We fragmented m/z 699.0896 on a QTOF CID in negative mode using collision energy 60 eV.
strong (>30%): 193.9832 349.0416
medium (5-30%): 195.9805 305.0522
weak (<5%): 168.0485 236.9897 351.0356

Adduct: [2M-H]-
Formula: C16H15ClN2O3S
Precursor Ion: C32H29Cl2N4O6S2-
Fragments: 349.0416 C16H14ClN2O3S-
Groups: carboxylic acid, amide, benzene ring, pyrrolidine, thiazole, aryl chloride
Smiles: CC1(C(=O)O)CCN(C(=O)c2csc(-c3ccccc3Cl)n2)C1
